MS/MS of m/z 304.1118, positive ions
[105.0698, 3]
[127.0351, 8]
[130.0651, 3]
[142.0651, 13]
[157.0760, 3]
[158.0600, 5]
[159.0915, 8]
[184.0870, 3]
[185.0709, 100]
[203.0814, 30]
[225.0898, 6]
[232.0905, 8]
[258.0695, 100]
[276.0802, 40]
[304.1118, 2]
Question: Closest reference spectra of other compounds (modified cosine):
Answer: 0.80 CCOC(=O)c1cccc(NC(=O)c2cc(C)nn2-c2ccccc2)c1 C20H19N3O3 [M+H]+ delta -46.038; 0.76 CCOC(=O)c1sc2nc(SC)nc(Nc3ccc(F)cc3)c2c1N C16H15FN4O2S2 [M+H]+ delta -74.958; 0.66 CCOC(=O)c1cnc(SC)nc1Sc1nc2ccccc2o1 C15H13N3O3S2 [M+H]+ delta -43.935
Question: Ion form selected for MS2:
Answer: [M+H]+
Question: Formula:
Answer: C15H17N3O2S
Question: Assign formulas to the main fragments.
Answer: 276.0802 C13H14N3O2S+, 258.0695 C13H12N3OS+, 232.0905 C12H14N3S+
Question: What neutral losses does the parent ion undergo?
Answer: C2H4 (ethylene) to 276.0802; C2H6O (ethanol) to 258.0695
Question: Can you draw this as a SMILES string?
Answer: CCOC(=O)c1cnc(SC)nc1Nc1ccccc1C
Question: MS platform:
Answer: Orbitrap ID-X
Question: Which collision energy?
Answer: NCE 45%
